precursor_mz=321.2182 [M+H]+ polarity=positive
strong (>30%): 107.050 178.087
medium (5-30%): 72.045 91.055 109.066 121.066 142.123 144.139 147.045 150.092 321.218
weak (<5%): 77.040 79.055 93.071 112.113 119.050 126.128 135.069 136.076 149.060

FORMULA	C18H28N2O3
FRAGMENTS	178.087 C10H12NO2+; 150.092 C9H12NO+; 147.045 C9H7O2+; 121.066 C8H9O+; 107.050 C7H7O+
DIAGNOSTIC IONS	91.055 = benzyl/tropylium; 77.040 = phenyl
SMILES	CCCC1(CO)CCN(Cc2ccccc2OCC(=O)NC)C1
NAME	2-(2-{[3-(hydroxymethyl)-3-propylpyrrolidin-1-yl]methyl}phenoxy)-N-methylacetamide
INSTRUMENT	Bruker timsTOF Pro 2
COLLISION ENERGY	40 eV
CCS	175.2
